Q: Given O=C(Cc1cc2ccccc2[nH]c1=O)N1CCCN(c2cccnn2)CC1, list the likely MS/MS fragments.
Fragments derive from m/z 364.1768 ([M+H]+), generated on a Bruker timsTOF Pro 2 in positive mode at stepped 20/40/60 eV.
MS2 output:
m/z: 364.1775, 186.0557, 179.1297, 162.1032, 158.0607, 136.0875, 130.0657, 128.0499, 122.0719, 115.0549, 108.0561, 103.0548
relative abundance: 58, 20, 89, 4, 100, 19, 28, 2, 9, 2, 6, 3
